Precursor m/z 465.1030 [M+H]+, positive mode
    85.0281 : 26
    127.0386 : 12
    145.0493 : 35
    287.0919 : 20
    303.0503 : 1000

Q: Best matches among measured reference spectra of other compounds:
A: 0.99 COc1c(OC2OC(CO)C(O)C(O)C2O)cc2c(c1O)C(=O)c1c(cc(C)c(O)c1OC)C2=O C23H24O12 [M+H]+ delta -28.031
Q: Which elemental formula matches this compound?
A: C21H20O12
Q: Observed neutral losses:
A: C6H10O5 (an anhydrohexose) to 303.0503
Q: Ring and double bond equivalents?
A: 12
Q: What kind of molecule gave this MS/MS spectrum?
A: Flavonoid glycosides
Q: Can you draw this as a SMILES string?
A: O=c1c(OC2OC(CO)C(O)C(O)C2O)c(-c2ccc(O)c(O)c2)oc2cc(O)cc(O)c12
Q: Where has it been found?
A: Hypericum perforatum, Malus pumila and others
Q: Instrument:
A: Orbitrap ID-X
Q: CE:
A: 15% (normalized)
